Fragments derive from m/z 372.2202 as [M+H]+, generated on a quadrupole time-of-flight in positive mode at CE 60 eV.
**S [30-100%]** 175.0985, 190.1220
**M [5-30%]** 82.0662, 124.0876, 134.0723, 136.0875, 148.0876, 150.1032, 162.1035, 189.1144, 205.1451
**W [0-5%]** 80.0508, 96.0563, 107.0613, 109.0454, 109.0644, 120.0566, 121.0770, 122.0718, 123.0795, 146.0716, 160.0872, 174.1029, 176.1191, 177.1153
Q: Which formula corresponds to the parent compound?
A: C20H26FN5O
Q: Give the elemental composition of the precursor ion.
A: C20H27FN5O+
Q: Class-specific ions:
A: 109.0454 = fluorobenzyl
Q: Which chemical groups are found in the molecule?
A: amide; tertiary amine; benzene ring; piperazine; pyrazole; aryl fluoride
Q: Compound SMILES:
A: c1(CN(C)C(=O)CN2CCN(c3cc(C4CC4)n[nH]3)CC2)ccccc1F
